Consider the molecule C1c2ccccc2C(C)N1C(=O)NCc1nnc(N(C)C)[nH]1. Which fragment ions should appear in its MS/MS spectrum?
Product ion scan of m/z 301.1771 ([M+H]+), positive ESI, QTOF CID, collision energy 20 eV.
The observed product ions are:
117.071 [15%], 125.083 [20%], 134.097 [36%], 160.077 [3%], 168.089 [100%], 301.179 [17%]
